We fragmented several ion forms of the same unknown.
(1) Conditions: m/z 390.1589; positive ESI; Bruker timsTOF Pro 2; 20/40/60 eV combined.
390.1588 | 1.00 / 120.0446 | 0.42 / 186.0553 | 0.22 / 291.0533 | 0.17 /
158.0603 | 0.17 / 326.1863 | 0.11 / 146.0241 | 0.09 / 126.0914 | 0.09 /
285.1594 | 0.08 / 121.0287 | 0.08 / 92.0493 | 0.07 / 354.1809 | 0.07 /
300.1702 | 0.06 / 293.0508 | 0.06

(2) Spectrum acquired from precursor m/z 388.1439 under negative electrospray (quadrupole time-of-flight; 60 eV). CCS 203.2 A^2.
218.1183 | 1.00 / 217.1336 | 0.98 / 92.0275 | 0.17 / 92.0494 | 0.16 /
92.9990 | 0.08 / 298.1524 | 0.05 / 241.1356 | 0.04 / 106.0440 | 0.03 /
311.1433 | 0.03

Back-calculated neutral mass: 389.1516 from 390.1589 as [M+H]+, 389.1512 from 388.1439 as [M-H]-.
- Elemental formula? C20H24ClN3O3
- Which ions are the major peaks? from the [M+H]+ precursor, 326.1863 C19H24N3O2+; 291.0533 C14H12ClN2O3+; 186.0553 C11H8NO2+; 158.0603 C10H8NO+; 120.0446 C7H6NO+
- SMILES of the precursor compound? Cc1noc(Cl)c1CCC(=O)Nc1ccc(C(=O)N2CCCCCC2)cc1
